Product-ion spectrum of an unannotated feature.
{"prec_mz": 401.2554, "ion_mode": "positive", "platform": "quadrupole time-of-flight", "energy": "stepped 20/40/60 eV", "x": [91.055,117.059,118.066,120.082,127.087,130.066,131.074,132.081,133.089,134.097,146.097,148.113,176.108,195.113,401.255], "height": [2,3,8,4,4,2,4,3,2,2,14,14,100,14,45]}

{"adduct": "[M+H]+", "formula": "C22H32N4O3", "smiles": "CN(Cc1ccccc1N1CCOCC1)C(=O)NC1CCN(C(=O)C2CC2)CC1", "name": "1-(1-cyclopropanecarbonylpiperidin-4-yl)-3-methyl-3-{[2-(morpholin-4-yl)phenyl]methyl}urea"}
